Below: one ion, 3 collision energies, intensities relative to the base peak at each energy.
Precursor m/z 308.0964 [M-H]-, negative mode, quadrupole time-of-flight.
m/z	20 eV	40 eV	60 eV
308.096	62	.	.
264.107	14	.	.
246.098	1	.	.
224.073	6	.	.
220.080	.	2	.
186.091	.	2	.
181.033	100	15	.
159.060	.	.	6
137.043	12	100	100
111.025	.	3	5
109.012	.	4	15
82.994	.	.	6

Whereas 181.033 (C9H9O2S-) is the most intense fragment under gentle conditions, 137.043 (C8H9S-) prevails under harsh ones.
Composition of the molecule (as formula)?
C15H19NO4S
SMILES:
s1cc(C(=O)N2CCOC(CC(=O)O)C2)c2c1CCCC2
